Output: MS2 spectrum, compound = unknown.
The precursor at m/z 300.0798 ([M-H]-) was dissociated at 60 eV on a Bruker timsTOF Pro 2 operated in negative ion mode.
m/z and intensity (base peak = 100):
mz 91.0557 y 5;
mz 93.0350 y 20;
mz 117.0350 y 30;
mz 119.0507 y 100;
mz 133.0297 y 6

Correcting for [M-H]-, the parent compound comes out at 300.0798 + 1.0073 = 301.0871 Da.
Taking C17H16ClNO2 from the 46 candidates at 10 ppm (+0.4 ppm error, RDBE 10).
What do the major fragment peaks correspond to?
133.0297 C8H5O2-, loss of C9H10ClN
119.0507 C8H7O-, loss of C9H8ClNO
117.0350 C8H5O-, loss of C9H10ClNO
93.0350 C6H5O-, loss of C11H10ClNO
91.0557 C7H7-, loss of C10H8ClNO2
Cleaved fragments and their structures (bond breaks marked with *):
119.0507 *C1COc2ccccc21
117.0350 *C1COc2ccccc21
93.0350 *Oc1ccccc1*
91.0557 *c1ccc(C)c(*)c1
Conclusion: N-[(5-chloro-2-methylphenyl)methyl]-2,3-dihydro-1-benzofuran-3-carboxamide, C17H16ClNO2, Cc1ccc(Cl)cc1CNC(=O)C1COc2ccccc21.
